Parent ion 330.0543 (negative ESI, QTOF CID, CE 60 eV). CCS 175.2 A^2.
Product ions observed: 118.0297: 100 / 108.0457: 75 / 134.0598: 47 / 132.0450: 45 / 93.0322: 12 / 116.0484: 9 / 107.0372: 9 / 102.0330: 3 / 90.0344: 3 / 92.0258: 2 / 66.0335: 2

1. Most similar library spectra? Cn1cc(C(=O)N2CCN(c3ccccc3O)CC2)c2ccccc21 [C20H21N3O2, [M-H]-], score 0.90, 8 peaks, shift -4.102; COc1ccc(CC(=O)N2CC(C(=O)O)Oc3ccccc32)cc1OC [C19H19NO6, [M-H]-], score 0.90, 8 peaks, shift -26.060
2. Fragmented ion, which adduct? [M-H]-
3. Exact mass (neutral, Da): 331.0611
4. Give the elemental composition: C17H14ClNO4
5. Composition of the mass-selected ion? C17H13ClNO4-
6. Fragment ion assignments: 134.0598 C8H8NO-; 118.0297 C7H4NO-; 108.0457 C6H6NO-
7. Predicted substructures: carboxylic acid; amide; benzene ring; aryl chloride
8. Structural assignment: O=C(O)C1CN(C(=O)Cc2ccccc2Cl)c2ccccc2O1
9. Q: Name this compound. 4-[2-(2-chlorophenyl)acetyl]-3,4-dihydro-2H-1,4-benzoxazine-2-carboxylic acid
